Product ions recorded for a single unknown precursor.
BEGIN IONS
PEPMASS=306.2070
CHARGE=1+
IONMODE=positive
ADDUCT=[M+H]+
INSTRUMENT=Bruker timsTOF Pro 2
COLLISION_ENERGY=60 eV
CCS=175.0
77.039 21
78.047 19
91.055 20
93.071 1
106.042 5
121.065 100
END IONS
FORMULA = C18H27NO3
SMILES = CCOC1CC(O)C12CCN(Cc1ccc(OC)cc1)CC2
